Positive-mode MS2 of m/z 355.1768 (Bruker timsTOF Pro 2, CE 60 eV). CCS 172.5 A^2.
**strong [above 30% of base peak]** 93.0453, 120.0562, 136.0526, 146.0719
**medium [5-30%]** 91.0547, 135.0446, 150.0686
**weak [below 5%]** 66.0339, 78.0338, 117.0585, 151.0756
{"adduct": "[M+H]+", "neutral_mass": "354.1692", "precursor_ion": "C19H23N4O3+", "fragments": "146.0719 C8H8N3+, 135.0446 C8H7O2+, 120.0562 C6H6N3+", "diagnostic_ions": "91.0547 = benzyl/tropylium", "formula": "C19H22N4O3", "rdbe": "11", "groups": "amide, methoxy, benzene ring, pyridine", "smiles": "COc1cccc(CCC(=O)NC(C)c2nnc3ccccn23)c1OC"}
